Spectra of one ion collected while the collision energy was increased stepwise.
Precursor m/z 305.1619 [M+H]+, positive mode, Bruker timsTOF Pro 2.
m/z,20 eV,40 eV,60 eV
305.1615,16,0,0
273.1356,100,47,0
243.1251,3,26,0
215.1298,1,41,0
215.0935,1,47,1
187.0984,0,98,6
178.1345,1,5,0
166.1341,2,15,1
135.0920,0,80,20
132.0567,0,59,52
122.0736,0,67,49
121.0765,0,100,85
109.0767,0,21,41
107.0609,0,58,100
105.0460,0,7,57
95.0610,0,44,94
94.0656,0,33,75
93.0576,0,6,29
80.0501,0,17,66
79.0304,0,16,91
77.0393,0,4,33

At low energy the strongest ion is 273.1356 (C14H17N4O2+), but at high energy 107.0609 (C6H7N2+) outgrows it.
- What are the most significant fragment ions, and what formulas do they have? 273.1356 C14H17N4O2+, 243.1251 C13H15N4O+, 215.1298 C12H15N4+, 215.0935 C11H11N4O+, 187.0984 C10H11N4+, 166.1341 C9H16N3+, 135.0920 C8H11N2+, 121.0765 C7H9N2+
- Deduce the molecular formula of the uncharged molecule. C15H20N4O3
- Annotated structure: c1(C(=O)N2CCC(c3c[nH]nc3C)CC2)conc1COC
